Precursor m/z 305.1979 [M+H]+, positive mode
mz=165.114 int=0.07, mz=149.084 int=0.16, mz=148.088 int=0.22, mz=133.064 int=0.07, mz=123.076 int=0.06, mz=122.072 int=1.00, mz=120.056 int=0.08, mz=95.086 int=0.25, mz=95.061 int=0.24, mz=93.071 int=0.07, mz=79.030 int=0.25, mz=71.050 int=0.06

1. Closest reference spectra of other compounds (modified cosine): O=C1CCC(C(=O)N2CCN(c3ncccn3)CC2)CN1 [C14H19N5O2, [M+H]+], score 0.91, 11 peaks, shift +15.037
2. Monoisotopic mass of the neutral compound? 304.1899
3. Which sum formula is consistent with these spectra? C16H24N4O2
4. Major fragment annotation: 122.072 C6H8N3+; 95.086 C7H11+; 79.030 C4H3N2+
5. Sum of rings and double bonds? 7
6. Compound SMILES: CCC1OCCCC1C(=O)N1CCN(c2cnccn2)CC1
7. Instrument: Bruker timsTOF Pro 2
8. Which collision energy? 60 eV
9. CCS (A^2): 173.3
